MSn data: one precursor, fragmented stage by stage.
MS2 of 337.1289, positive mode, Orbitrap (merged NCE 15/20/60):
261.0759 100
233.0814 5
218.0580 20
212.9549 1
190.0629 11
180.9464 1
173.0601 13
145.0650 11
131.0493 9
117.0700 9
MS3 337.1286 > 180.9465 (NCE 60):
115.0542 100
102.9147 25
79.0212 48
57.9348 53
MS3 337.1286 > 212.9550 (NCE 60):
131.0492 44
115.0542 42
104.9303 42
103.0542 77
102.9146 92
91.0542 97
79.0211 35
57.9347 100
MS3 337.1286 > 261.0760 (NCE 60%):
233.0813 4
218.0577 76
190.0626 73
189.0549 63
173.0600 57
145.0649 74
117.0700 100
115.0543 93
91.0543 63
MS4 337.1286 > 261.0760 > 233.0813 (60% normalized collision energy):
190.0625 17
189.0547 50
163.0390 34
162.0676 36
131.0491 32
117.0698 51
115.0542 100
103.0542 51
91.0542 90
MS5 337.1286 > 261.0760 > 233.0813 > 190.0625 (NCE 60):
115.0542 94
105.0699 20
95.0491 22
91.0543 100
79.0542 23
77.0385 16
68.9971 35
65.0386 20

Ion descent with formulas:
C17H21O7+ -(C3H8O2)-> C14H13O5+ -(CO)-> C13H13O4+ -(C2H3O)-> C11H10O3+
Adduct	[M+H]+
Formula	C17H20O7
Smiles	COCCOCCc1c(C)c2cc(OC)c(O)c(C=O)c2oc1=O
